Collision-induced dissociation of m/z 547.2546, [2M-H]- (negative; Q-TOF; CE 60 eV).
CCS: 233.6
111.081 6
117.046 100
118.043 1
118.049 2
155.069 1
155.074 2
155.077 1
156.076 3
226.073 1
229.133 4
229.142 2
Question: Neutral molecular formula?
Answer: C15H18N2O3
Question: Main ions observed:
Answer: 229.133 C14H17N2O-, 117.046 C7H5N2-, 111.081 C7H11O-
Question: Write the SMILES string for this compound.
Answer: CCC(CC)(CC(=O)Nc1cccc(C#N)c1)C(=O)O
